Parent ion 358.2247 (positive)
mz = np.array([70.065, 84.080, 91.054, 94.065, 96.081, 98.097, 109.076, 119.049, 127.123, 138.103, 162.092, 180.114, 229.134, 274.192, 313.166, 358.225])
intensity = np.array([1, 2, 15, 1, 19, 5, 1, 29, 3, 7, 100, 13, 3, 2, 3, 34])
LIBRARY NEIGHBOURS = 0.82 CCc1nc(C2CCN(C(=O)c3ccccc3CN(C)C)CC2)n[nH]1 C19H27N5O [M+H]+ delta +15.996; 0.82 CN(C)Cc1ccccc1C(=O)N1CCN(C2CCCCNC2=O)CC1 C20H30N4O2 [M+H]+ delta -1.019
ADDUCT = [M+H]+
CANDIDATE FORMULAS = C18H32ClN3O2 (-2.5 ppm), C19H27N5O2 (+2.7 ppm), C14H28ClN9 (+5.0 ppm); 29 CHNOPSFCl formulas within 10 ppm
FORMULA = C19H27N5O2
PRECURSOR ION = C19H28N5O2+
FRAGMENTS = 229.134 C14H17N2O+, 180.114 C9H14N3O+, 162.092 C10H12NO+, 138.103 C7H12N3+, 119.049 C8H7O+, 98.097 C6H12N+, 96.081 C6H10N+, 91.054 C7H7+
DIAGNOSTIC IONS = 91.054 = benzyl/tropylium; 84.080 = tetrahydropyridinium (piperidine type)
SMILES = Cc1nc(CN2CCCC(NC(=O)c3ccccc3CN(C)C)C2)no1
INSTRUMENT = Bruker timsTOF Pro 2
COLLISION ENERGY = stepped 20/40/60 eV
CCS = 189.1
